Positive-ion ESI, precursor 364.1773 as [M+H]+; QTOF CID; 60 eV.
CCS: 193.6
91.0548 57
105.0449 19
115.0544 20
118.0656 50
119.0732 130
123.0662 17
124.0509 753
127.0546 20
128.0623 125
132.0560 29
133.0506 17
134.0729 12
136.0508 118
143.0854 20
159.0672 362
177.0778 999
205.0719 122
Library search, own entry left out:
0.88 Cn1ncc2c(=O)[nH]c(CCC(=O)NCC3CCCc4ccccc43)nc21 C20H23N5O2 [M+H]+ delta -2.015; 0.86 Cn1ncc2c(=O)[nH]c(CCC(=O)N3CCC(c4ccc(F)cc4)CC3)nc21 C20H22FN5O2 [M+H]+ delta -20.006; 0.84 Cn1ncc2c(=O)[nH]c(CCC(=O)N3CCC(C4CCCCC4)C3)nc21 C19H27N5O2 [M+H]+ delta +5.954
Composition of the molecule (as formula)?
C20H21N5O2
Q: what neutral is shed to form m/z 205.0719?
C11H13N
Suggested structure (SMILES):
Cn1ncc2c(=O)[nH]c(CCC(=O)N3CC4CC4(c4ccccc4)C3)nc21
